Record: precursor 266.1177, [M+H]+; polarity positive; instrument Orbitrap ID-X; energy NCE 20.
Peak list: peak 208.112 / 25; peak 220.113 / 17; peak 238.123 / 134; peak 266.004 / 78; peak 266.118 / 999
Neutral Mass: 265.1103
Neutral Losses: CO (carbon monoxide) to 238.123
Formula: C17H15NO2
Rdbe: 11
Smiles: O=C1CC(N=C(c2ccccc2)c2ccccc2)CO1
